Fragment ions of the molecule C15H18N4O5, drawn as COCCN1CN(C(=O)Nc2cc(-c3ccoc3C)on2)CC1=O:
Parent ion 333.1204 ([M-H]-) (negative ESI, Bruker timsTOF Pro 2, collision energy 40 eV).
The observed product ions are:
111.0563 28
121.0273 3
134.0359 4
134.0610 11
136.0518 2
143.0823 100
148.0401 34
157.0619 4
162.0459 3
305.0924 3
CCS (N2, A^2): 189.0
